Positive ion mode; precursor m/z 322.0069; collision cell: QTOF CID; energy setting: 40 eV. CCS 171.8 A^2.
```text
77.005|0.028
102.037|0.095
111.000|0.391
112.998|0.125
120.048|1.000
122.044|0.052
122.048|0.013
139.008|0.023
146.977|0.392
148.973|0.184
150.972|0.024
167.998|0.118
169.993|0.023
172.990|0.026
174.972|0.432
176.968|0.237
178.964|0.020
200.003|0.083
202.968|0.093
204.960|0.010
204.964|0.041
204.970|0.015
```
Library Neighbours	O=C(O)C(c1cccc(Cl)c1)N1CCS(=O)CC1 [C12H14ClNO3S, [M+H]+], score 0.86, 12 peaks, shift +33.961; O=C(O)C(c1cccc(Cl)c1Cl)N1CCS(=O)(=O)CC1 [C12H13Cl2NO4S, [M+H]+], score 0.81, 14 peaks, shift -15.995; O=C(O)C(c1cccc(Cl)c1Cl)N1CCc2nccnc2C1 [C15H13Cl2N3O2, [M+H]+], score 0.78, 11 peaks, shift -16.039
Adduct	[M+H]+
Candidate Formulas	C12H13Cl2NO3S (+0.9 ppm), C9H9F5NO2PS (-4.8 ppm), C14H9FNO3PS (-8.9 ppm); 83 CHNOPSFCl formulas within 10 ppm
Formula	C12H13Cl2NO3S
Rdbe	6
Smiles	O=C(O)C(c1ccc(Cl)c(Cl)c1)N1CCS(=O)CC1
